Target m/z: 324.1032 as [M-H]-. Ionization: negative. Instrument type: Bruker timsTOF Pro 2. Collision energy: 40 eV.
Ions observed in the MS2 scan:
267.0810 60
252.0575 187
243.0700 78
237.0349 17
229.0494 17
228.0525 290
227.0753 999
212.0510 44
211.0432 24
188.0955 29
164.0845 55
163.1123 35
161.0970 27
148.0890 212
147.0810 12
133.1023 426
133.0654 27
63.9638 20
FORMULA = C14H19N3O4S
SMILES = COc1cc(C(C)C)c(S(=O)(=O)Nc2nonc2C)cc1C
